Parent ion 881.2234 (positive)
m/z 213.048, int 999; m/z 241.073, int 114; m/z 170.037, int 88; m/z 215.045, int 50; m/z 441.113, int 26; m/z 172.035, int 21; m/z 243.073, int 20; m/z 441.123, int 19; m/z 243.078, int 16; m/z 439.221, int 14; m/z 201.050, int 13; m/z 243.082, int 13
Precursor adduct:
[2M+H]+
Based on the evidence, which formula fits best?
C22H21ClN4O2S
Product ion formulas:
213.048 C12H9N2S+, 170.037 C8H9ClNO+
What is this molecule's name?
N-(5-chloro-2-methoxyphenyl)-2-[methyl({6-phenylimidazo[2,1-b][1,3]thiazol-5-yl}methyl)amino]acetamide
Structure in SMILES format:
c1csc2nc(-c3ccccc3)c(CN(C)CC(=O)Nc3cc(Cl)ccc3OC)n12
Instrument:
Bruker timsTOF Pro 2
CE:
60 eV
Collision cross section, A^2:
277.2
